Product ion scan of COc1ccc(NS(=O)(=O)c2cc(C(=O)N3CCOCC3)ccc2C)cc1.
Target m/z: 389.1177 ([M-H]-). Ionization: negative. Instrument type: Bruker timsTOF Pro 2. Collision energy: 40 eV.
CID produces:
374.0948 13 C18H18N2O5S-
268.0654 100 C12H14NO4S-
250.0545 8 C12H12NO3S-
204.1034 49 C12H14NO2-
Ion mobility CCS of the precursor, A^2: 188.0
